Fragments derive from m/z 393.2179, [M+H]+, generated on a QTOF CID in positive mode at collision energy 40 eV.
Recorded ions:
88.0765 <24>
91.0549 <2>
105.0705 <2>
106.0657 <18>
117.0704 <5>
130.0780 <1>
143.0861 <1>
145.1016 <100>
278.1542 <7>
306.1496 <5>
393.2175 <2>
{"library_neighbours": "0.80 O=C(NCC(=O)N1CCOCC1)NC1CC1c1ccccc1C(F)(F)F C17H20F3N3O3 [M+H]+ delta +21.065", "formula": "C24H28N2O3", "fragments": "145.1016 C11H13+, 106.0657 C7H8N+, 88.0765 C4H10NO+", "diagnostic_ions": "91.0549 = benzyl/tropylium", "smiles": "CC1(C(=O)Nc2ccc(CC(=O)N3CCOCC3)cc2)CCCc2ccccc21", "name": "1-methyl-N-{4-[2-(morpholin-4-yl)-2-oxoethyl]phenyl}-1,2,3,4-tetrahydronaphthalene-1-carboxamide"}
